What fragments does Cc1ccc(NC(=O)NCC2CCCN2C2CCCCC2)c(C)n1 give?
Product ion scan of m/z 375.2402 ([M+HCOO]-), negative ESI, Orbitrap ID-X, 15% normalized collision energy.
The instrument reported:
small [<5%]: [375.2410]
medium [5-30%]: [121.0766]
large [>30%]: [44.9976, 329.2346]
